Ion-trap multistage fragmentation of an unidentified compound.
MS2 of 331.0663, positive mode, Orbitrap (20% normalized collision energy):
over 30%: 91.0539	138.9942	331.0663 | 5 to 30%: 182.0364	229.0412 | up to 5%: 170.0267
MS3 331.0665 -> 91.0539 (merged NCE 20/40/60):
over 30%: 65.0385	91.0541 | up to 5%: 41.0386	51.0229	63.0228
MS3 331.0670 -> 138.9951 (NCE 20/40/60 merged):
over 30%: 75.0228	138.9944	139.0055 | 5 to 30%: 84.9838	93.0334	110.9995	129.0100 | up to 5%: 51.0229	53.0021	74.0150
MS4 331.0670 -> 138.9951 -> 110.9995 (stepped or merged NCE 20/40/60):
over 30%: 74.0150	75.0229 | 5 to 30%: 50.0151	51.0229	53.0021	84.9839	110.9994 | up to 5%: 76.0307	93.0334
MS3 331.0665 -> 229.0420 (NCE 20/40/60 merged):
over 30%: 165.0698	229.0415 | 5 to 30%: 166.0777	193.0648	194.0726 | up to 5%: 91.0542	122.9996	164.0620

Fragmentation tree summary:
C17H16ClN2OS+ -(C10H9ClN2OS)-> C7H7+
C17H16ClN2OS+ -(C10H12N2S)-> C7H4ClO+ -(CO)-> C6H4Cl+
{"adduct": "[M+H]+", "formula": "C17H15ClN2OS", "smiles": "O=C(c1ccccc1Cl)N1CCN=C1SCc1ccccc1"}
